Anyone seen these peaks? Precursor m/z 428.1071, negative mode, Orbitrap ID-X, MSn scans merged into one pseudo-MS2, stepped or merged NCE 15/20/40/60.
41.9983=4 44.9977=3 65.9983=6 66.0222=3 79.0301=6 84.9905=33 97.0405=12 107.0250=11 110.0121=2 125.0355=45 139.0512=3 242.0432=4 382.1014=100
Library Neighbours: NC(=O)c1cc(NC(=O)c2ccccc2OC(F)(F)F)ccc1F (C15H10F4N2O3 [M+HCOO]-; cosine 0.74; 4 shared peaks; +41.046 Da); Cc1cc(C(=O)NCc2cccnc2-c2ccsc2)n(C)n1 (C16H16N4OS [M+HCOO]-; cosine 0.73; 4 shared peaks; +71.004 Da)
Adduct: [M+HCOO]-
Candidate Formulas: C17H16F3N3O4 (-1.0 ppm), C12H25ClF3N3OS2 (+2.4 ppm), C13H26N3O4PS2 (-3.5 ppm); 71 CHNOPSFCl formulas within 5 ppm
Formula: C17H16F3N3O4
Fragments: 382.1014 C17H15F3N3O4-; 125.0355 C5H5N2O2-; 107.0250 C5H3N2O-; 97.0405 C4H5N2O-; 84.9905 CF3O-
Neutral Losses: CH2O2 (formic acid from the adduct) to 382.1014
Smiles: COC(=O)c1cnn(CC(=O)NC2(c3ccc(OC(F)(F)F)cc3)CC2)c1
